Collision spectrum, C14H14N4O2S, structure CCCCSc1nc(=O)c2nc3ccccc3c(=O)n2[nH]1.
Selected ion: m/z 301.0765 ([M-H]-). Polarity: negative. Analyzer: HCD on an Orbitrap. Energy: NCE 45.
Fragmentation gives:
<213.041, 100.0> "C10H5N4O2-"
<170.035, 84.7>
<145.040, 26.3>
<41.998, 17.7> "CNO-"
<144.032, 7.8>
<244.005, 7.7> "C10H4N4O2S-"
<116.037, 4.4>
<202.007, 4.4>
<245.012, 4.2> "C10H5N4O2S-"
<301.076, 4.1> "C14H13N4O2S-"
<102.034, 3.8>
